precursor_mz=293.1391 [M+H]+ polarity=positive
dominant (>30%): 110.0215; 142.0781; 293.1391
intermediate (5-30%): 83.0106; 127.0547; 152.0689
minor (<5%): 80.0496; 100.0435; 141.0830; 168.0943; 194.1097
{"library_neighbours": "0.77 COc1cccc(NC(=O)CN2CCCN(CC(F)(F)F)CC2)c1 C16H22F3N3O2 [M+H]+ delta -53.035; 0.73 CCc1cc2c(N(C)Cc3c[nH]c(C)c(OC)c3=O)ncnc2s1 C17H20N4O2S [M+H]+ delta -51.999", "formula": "C12H16F4N4", "smiles": "CCc1ncnc(NC2CC(NCC(F)(F)F)C2)c1F", "instrument": "Bruker timsTOF Pro 2", "collision_energy": "stepped 20/40/60 eV", "ccs": "162.0"}
